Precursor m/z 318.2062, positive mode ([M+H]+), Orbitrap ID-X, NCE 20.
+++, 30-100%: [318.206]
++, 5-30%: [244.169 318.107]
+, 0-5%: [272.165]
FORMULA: C19H27NO3
PRECURSOR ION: C19H28NO3+
FRAGMENTS: 244.169 C16H22NO+
RDBE: 7
SMILES: c1cccc(CN2CCC3CC(O)CCC3(C(=O)OCC)C2)c1
